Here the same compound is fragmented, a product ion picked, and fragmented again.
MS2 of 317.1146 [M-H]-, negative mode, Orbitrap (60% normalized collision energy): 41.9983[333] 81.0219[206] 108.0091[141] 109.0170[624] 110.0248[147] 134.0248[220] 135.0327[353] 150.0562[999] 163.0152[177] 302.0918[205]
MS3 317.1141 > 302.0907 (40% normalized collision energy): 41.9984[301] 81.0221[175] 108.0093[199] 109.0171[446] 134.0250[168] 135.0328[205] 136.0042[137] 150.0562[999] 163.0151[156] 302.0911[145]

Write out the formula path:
C16H17N2O5- -(CH3)-> C15H14N2O5-
formula: C16H18N2O5
smiles: COc1ccc(CNC(=O)c2cc(=O)c(OC)c[nH]2)cc1OC
